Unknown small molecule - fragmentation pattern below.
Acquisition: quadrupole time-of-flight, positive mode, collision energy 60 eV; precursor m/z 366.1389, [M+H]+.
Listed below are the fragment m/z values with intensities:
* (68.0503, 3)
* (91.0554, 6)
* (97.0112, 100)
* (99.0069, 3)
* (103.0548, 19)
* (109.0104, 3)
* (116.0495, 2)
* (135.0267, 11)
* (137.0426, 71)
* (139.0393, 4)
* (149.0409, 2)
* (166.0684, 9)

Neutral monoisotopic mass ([M+H]+): 366.1389 - 1.0073 = 365.1316 Da
formula_candidates=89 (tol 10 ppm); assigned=C19H19N5OS; error=+1.6 ppm; rdbe=13
Given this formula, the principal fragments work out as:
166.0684 C9H12NS+, loss of C10H8N4O
137.0426 C8H9S+, loss of C11H11N5O
135.0267 C8H7S+, loss of C11H13N5O
97.0112 C5H5S+, loss of C14H15N5O
These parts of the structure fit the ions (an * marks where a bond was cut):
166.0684 *CN1CCCC1c1ccsc1
137.0426 *CCCC(*)c1ccsc1
135.0267 *CCCC(*)c1ccsc1
97.0112 *C(*)c1ccsc1
Pretty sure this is 4-methyl-1-{[2-(thiophen-3-yl)pyrrolidin-1-yl]methyl}-4H,5H-[1,2,4]triazolo[4,3-a]quinazolin-5-one, C19H19N5OS, SMILES Cn1c(=O)c2ccccc2n2c(CN3CCCC3c3ccsc3)nnc12.
Configuration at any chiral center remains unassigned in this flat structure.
